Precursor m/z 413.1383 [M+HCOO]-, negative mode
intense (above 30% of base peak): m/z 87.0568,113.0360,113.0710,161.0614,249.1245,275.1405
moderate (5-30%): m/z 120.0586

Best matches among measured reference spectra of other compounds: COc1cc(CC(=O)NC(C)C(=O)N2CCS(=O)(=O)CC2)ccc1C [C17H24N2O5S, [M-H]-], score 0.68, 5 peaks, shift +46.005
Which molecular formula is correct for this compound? C17H24N2O5S
Note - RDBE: 7
Write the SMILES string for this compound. S1(=O)(=O)CCN(C(=O)C(C)NC(=O)Cc2cc(C)ccc2OC)CC1
Instrument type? Bruker timsTOF Pro 2
CE: 40 eV
CCS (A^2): 188.3
